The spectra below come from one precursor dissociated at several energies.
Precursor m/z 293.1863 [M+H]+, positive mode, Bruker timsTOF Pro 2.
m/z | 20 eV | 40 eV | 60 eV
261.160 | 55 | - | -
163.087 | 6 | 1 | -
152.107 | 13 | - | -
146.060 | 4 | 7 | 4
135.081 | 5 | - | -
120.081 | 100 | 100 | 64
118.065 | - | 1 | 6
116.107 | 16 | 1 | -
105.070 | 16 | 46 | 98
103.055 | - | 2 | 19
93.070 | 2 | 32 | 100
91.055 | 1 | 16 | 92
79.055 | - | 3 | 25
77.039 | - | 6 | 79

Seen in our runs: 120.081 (C8H10N+) tops the low-energy scan, 93.070 (C7H9+) tops the high-energy scan.
{"fragments": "261.160 C15H21N2O2+, 152.107 C9H14NO+, 120.081 C8H10N+, 116.107 C6H14NO+, 105.070 C8H9+, 103.055 C8H7+, 93.070 C7H9+, 91.055 C7H7+", "formula": "C16H24N2O3", "smiles": "COCc1ccccc1CNC(=O)NC1CCOC(C)C1"}
